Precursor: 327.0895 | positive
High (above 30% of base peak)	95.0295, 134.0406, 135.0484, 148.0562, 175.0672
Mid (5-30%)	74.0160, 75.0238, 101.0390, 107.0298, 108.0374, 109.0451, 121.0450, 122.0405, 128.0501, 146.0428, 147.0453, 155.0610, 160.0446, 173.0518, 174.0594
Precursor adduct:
[M+H]+
Formula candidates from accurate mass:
C16H11FN4O3 (+2.2 ppm), C12H17ClF2N2O4 (-7.0 ppm), C14H21Cl2FO3 (-9.1 ppm); 80 CHNOPSFCl formulas within 10 ppm
Identify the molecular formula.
C16H11FN4O3
Write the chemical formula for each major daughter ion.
175.0672 C10H8FN2+; 109.0451 C7H6F+; 95.0295 C6H4F+
Indicative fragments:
109.0451 = fluorobenzyl
Ring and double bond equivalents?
13
Putative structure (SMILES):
O=c1oc(-c2ccco2)nn1Cc1ccn(-c2cccc(F)c2)n1
Instrument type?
Bruker timsTOF Pro 2
Energy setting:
60 eV
Collision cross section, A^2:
173.7
